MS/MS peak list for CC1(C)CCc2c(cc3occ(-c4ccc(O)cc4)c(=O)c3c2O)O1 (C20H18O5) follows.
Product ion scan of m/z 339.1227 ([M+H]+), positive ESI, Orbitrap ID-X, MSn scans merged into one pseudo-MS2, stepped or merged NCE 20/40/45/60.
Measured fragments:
55.018 16 C3H3O+
65.039 3 C5H5+
68.997 7
81.033 3
91.054 4 C7H7+
119.049 3
121.028 14
123.008 8
137.023 10
141.018 6
165.018 27
181.065 2 C13H9O+
183.029 3
255.065 5 C15H11O4+
283.060 100 C16H11O5+
339.122 52 C20H19O5+
